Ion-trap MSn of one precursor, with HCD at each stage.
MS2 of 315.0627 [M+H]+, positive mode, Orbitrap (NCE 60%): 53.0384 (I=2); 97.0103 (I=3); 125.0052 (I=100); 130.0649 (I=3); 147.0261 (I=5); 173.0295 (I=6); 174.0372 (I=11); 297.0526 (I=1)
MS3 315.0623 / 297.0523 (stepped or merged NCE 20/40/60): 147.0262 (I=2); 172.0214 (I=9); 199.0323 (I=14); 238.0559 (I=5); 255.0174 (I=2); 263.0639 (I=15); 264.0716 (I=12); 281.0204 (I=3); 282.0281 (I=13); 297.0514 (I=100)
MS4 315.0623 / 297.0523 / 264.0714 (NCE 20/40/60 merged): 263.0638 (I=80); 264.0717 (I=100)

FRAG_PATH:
C16H15N2OS2+, minus H2O gives C16H13N2S2+, minus HS gives C16H12N2S+
From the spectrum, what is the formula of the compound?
C16H14N2OS2
Can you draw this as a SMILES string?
Cc1ccc(C(=O)NCc2cncc(-c3cccs3)c2)s1
